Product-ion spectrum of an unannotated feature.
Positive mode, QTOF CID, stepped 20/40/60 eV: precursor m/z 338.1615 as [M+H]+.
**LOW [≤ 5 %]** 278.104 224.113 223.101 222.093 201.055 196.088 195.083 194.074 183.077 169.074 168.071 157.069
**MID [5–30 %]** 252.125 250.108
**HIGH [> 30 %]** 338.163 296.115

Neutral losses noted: C3H6 (propene) to 296.115; C4H8O2 (C4H8O2) to 250.108
Formula: C18H19N5O2
Write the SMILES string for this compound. CC(C)n1ncc2c(C(=O)O)cc(C=Cc3cc4n(n3)CCC4)nc21
